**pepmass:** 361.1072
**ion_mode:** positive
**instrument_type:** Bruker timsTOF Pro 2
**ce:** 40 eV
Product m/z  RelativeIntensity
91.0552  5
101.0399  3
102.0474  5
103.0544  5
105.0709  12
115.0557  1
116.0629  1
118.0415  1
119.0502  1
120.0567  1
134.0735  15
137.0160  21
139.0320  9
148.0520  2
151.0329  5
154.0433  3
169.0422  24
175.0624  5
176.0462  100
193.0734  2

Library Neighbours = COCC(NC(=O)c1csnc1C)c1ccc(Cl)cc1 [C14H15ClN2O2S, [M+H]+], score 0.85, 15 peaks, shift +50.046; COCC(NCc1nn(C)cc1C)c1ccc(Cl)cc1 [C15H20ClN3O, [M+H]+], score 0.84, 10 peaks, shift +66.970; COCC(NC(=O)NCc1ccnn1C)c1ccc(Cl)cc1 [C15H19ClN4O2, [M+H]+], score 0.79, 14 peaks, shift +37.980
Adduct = [M+H]+
Formula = C17H17ClN4O3
Smiles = COCC(NC(=O)c1cnc2c(cnn2C)c1O)c1ccc(Cl)cc1
